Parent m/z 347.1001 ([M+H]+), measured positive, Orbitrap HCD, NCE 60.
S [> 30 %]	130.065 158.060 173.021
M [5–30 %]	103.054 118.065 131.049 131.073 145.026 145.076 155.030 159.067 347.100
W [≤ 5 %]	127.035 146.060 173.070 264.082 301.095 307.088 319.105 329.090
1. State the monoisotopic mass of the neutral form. 346.0929
2. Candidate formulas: C18H13F3N2O2 (-0.3 ppm), C10H15ClF4N6O (-1.1 ppm), C10H17F3N4O4S (+1.6 ppm), C9H16F2N4O8 (-2.3 ppm), C14H20FN2O3PS (+3.5 ppm); 51 CHNOPSFCl formulas within 5 ppm
3. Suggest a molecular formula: C18H13F3N2O2
4. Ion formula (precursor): C18H14F3N2O2+
5. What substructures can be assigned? amide; benzene ring; pyridine; furan; trifluoromethyl
6. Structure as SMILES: O=C(NCc1ccc(-c2ccco2)nc1)c1cccc(C(F)(F)F)c1
